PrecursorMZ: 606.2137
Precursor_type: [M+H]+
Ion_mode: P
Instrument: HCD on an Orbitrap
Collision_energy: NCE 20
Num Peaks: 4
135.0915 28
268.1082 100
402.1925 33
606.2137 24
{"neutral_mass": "605.2050", "candidate_formulas": "C31H32ClF4N3O3 (-0.7 ppm), C32H27F4N5O3 (+2.3 ppm), C25H37ClFN5O7S (-3.6 ppm), C25H43Cl2FNO8P (-3.8 ppm), C20H40ClF3N3O10P (-4.6 ppm); 336 CHNOPSFCl formulas within 5 ppm", "formula": "C32H27F4N5O3", "smiles": "c1(CN(C(=O)Cc2ccc(F)c(C(F)(F)F)c2)C(C)c2nc3ncccc3c(=O)n2-c2ccc(OCC)cc2)cccnc1"}
